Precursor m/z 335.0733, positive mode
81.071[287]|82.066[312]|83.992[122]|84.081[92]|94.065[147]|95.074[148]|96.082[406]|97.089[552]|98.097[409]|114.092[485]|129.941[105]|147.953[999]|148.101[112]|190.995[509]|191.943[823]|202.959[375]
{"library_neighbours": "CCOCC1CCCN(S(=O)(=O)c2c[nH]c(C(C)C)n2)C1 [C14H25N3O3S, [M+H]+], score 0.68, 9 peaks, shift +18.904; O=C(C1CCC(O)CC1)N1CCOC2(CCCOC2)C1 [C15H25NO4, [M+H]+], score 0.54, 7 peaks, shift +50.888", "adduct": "[M+H]+", "neutral_mass": "334.0657", "candidate_formulas": "C8H14F4N6S2 (+0.8 ppm), C12H18N2O5S2 (+0.9 ppm), C17H12F2O5 (+2.2 ppm), C12H13ClF6N2 (-3.4 ppm), C12H10F4N4O3 (-8.6 ppm); 104 CHNOPSFCl formulas within 10 ppm", "formula": "C12H18N2O5S2", "precursor_ion": "C12H19N2O5S2+", "fragments": "191.943 C4H2NO4S2+; 147.953 C3H2NO2S2+; 97.089 C6H11N+", "groups": "carboxylic acid, sulfonamide, piperidine", "smiles": "CCOCC1CCCN(S(=O)(=O)c2csnc2C(=O)O)C1", "instrument": "Bruker timsTOF Pro 2", "collision_energy": "40 eV", "ccs": "163.7"}
